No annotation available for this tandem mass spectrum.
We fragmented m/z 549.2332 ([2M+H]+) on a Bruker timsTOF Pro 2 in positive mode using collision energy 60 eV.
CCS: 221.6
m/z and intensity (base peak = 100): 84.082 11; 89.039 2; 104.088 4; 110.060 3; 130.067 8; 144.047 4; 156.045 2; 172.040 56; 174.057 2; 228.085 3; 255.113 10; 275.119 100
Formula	C15H15FN2O2
Smiles	[nH]1cc(C(=O)N2CCCC(F)C2)c2ccccc2c1=O
Name	4-(3-fluoropiperidine-1-carbonyl)-1,2-dihydroisoquinolin-1-one
